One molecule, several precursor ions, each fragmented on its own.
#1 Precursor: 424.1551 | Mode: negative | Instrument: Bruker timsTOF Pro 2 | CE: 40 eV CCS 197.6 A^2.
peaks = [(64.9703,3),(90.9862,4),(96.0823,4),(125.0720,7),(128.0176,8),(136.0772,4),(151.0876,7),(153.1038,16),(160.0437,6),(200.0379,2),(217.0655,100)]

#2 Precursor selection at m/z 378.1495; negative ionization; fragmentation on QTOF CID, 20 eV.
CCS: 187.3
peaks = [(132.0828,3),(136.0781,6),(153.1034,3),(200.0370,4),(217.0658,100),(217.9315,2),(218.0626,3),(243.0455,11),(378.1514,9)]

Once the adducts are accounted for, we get 379.1569 from 424.1551 as [M+HCOO]-; 379.1568 from 378.1495 as [M-H]-.
- Formula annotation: C18H25N3O4S
- Which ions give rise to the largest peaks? from the [M+HCOO]- precursor, 217.0655 C8H13N2O3S-, 153.1038 C8H13N2O-, 151.0876 C8H11N2O-, 128.0176 C5H6NOS-, 125.0720 C6H9N2O-
- Which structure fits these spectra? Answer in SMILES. c1(CC)cccc(CNC(=O)N2CC3(C2)C(C(=O)NC)CCS3(=O)=O)c1
